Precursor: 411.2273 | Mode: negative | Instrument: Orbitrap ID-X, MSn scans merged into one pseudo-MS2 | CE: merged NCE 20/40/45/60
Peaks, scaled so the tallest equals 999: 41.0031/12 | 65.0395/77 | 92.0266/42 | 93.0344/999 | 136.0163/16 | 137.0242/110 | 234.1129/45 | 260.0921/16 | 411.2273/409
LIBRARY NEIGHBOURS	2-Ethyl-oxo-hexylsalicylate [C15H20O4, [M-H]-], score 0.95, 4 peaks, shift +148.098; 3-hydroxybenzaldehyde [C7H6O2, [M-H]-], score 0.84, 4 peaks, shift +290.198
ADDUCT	[M-H]-
CANDIDATE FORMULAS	C23H35F2O2P (+0.7 ppm), C16H33FN4O7 (+3.0 ppm), C24H32N2O4 (-4.0 ppm), C15H34FN6O4P (-4.2 ppm), C25H30F2N2O (+4.7 ppm); 34 CHNOPSFCl formulas within 5 ppm
FORMULA	C24H32N2O4
FRAGMENTS	137.0242 C7H5O3-; 93.0344 C6H5O-; 65.0395 C5H5-
CLASS	Benzenoids > Benzene and substituted derivatives > Benzoic acids and derivatives
SMILES	O=C(NC1CCC(Oc2ccc(C(=O)O)cc2)CC1)NC12CC3CC(CC(C3)C1)C2
NAME	trans-AUCB
